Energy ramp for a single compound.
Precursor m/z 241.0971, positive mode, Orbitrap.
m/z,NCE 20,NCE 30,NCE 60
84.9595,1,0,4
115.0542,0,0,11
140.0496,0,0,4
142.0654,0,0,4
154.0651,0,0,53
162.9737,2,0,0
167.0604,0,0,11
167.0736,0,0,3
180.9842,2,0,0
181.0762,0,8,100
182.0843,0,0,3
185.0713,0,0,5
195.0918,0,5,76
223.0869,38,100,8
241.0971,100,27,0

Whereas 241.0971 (C14H13N2O2+) is the most intense fragment under gentle conditions, 181.0762 (C12H9N2+) prevails under harsh ones.
1. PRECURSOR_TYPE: [M+H]+
2. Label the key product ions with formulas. 223.0869 C14H11N2O+; 195.0918 C13H11N2+; 181.0762 C12H9N2+; 167.0604 C11H7N2+
3. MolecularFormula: C14H12N2O2
4. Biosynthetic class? Alkaloids > Tryptophan alkaloids
5. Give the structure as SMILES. O=C(O)CCc1nccc2c1[nH]c1ccccc12
6. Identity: 3-(9H-pyrido(3,4-b)indol-1-yl)propanoic acid
